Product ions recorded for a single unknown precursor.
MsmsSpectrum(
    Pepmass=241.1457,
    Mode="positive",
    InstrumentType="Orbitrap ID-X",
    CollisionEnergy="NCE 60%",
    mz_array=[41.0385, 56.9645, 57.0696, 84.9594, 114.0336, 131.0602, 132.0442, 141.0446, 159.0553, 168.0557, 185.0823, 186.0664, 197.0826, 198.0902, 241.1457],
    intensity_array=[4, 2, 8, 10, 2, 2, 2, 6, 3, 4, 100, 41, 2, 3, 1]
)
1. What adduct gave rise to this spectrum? [M+H]+
2. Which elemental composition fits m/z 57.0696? C4H9+
3. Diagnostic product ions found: 57.0696 = butyl cation
4. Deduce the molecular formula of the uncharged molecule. C14H16N4
5. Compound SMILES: CC(C)Cn1cnc2c(N)nc3ccccc3c21
6. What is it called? Imiquimod
